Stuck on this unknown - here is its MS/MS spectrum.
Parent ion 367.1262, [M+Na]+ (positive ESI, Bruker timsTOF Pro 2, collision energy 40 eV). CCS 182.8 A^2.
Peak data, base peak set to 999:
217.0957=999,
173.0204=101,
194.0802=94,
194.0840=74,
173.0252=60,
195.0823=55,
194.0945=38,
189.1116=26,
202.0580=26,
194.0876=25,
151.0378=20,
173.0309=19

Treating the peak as [M+Na]+ leaves a neutral of 367.1262 - 22.9892 = 344.1370 Da.
Within 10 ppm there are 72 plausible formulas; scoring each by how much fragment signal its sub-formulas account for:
C18H20N2O5 -0.7 ppm, 100%
C19H16N6O -4.6 ppm, 100%
C11H18ClFN10 -5.4 ppm, 100%
Fragment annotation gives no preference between C18H20N2O5 and C19H16N6O; C18H20N2O5 is the formula (-0.7 ppm, RDBE 10).
Peak-by-peak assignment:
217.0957 C10H14N2NaO2+, loss of C8H6O3
194.0802 C10H12NO3+, loss of C8H8NNaO2
173.0252 C10H5O3+, loss of C8H15N2NaO2
173.0204 C8H6NaO3+, loss of C10H14N2O2
Each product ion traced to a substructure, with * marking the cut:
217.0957 *NCCOc1cccc(NC(C)=O)c1
194.0802 *CCNC(=O)c1ccc(OC)cc1O
173.0204 *C(=O)c1ccc(OC)cc1O
The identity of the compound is COc1ccc(C(=O)NCCOc2cccc(NC(C)=O)c2)c(O)c1, formula C18H20N2O5.
